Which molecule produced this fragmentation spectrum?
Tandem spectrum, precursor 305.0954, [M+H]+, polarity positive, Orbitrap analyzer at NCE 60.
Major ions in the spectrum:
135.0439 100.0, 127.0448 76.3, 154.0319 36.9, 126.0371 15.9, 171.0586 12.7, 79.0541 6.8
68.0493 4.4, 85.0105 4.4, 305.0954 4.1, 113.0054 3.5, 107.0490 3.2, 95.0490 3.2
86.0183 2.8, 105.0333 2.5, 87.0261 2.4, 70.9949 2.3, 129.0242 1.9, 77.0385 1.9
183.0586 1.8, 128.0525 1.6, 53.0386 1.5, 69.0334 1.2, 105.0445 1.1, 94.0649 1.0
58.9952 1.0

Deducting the [M+H]+ adduct from the precursor gives 305.0954 - 1.0073 = 304.0881 Da.
5 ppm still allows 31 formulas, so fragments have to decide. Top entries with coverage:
C15H16N2O3S -0.1 ppm, 100%
C9H17N6O2PS +3.3 ppm, 100%
C12H17FN2O4S -3.9 ppm, 100%
C8H13FN8O2S +4.9 ppm, 100%
Result: C15H16N2O3S (-0.1 ppm, RDBE 9). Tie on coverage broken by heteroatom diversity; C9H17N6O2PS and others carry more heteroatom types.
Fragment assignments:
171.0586 C7H11N2OS+, loss of C8H6O2
154.0319 C7H8NOS+, loss of C8H9NO2
135.0439 C8H7O2+, loss of C7H10N2OS; methylenedioxybenzyl or methoxybenzoyl
127.0448 C6H9NS+, loss of C9H8NO3
126.0371 C6H8NS+, loss of C9H9NO3
107.0490 C7H7O+, loss of C8H10N2O2S; hydroxybenzyl
95.0490 C6H7O+, loss of C9H10N2O2S
79.0541 C6H7+, loss of C9H10N2O3S
Rough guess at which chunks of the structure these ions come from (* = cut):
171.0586 *NC(=O)Cc1sc(C)nc1C
154.0319 *C(=O)Cc1sc(C)nc1C
135.0439 *Cc1ccc2c(c1)OCO2
127.0448 *Cc1sc(C)nc1C
With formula C15H16N2O3S, the structure that explains the spectrum is Cc1nc(C)c(CC(=O)NCc2ccc3c(c2)OCO3)s1.
